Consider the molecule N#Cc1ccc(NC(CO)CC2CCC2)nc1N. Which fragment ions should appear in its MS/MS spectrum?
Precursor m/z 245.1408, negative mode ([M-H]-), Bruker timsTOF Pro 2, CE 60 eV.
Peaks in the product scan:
peak 64.021 I=3, peak 65.015 I=9, peak 89.014 I=10, peak 91.030 I=100, peak 106.041 I=2, peak 116.025 I=39, peak 116.029 I=5, peak 118.041 I=5, peak 118.045 I=4, peak 132.056 I=5, peak 133.051 I=35, peak 157.055 I=2
CCS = 160.2
